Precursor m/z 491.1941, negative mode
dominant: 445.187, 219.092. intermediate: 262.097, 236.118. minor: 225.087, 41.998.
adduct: [M+HCOO]-
formula: C25H26N4O4
precursor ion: C26H27N4O6-
neutral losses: CH2O2 (formic acid from the adduct) to 445.187
groups: methoxy, urea, benzene ring, pyridine, indole
smiles: COc1cc(NC(=O)NCC(c2cccnc2)c2c[nH]c3ccccc23)cc(OC)c1OC
name: 1-[2-(1H-INDOL-3-YL)-2-(PYRIDIN-3-YL)ETHYL]-3-(3,4,5-TRIMETHOXYPHENYL)UREA
instrument: Orbitrap ID-X
collision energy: 15% (normalized)
